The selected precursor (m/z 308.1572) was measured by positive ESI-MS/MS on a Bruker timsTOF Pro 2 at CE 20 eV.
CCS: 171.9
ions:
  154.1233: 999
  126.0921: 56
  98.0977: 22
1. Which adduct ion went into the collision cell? [M+H]+
2. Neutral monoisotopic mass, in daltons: 307.1496
3. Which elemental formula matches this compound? C16H19F2N3O
4. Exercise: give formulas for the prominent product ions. 154.1233 C9H16NO+, 126.0921 C7H12NO+
5. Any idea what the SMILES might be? N#Cc1cc(F)c(NCCCN2CCCCCC2=O)c(F)c1
6. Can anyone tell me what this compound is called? 3,5-difluoro-4-{[3-(2-oxoazepan-1-yl)propyl]amino}benzonitrile
